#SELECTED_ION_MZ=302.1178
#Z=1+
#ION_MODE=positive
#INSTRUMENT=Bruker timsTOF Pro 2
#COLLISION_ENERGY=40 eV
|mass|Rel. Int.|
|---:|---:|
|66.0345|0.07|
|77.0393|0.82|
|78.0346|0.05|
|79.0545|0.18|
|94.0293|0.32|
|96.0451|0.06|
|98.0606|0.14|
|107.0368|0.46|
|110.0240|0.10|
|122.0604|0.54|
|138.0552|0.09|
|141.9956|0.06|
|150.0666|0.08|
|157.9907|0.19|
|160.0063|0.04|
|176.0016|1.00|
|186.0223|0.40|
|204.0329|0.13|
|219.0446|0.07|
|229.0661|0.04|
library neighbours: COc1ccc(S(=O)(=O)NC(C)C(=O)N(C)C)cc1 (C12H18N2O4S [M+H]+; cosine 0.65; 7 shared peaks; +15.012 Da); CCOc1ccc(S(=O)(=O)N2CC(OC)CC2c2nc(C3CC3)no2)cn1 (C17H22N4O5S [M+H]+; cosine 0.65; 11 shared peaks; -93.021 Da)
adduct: [M+H]+
candidate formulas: C12H19N3O4S (+3.0 ppm), C11H24ClNO4S (-3.1 ppm), C11H21ClFNO5 (+4.3 ppm), C7H17F2N7O2S (-9.1 ppm); 41 CHNOPSFCl formulas within 10 ppm
formula: C12H19N3O4S
fragments: 186.0223 C7H8NO3S+; 157.9907 C5H4NO3S+; 141.9956 C5H4NO2S+; 122.0604 C7H8NO+; 107.0368 C6H5NO+; 98.0606 C5H8NO+; 94.0293 C5H4NO+; 66.0345 C4H4N+
smiles: CCOc1ccc(S(=O)(=O)N2CCOC(CN)C2)cn1
